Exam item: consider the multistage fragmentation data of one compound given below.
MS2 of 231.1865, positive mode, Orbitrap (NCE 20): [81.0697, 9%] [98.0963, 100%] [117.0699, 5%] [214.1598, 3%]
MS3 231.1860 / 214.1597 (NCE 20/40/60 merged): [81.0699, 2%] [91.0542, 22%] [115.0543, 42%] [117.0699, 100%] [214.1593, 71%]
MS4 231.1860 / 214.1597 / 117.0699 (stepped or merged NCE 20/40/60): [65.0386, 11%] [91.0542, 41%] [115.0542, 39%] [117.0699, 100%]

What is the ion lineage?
C15H23N2+, minus H3N gives C15H20N+, minus C6H11N gives C9H9+
Adduct: [M+H]+
Formula: C15H22N2
Smiles: NC1CCC(NC2CC2c2ccccc2)CC1
Name: Iadademstat
